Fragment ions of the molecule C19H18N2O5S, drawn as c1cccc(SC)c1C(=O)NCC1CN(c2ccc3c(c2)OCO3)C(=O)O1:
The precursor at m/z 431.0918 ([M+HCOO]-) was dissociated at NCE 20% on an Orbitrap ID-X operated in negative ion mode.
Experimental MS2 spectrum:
+++ [>30%]	341.0965 [C18H17N2O3S-]
++ [5-30%]	44.9977 [CHO2-], 136.0398 [C7H6NO2-], 162.0376 [C9H8NS-]
+ [<5%]	166.0325 [C8H8NOS-]
